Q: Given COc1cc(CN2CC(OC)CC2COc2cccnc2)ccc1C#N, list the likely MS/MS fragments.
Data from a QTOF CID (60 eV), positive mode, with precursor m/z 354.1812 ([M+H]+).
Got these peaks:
77.0389(5),89.0391(14),91.0547(11),103.0424(4),105.0341(5),116.0501(23),118.0657(7),119.0501(3),131.0368(4),146.0610(100),185.0716(2)
CCS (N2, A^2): 180.1
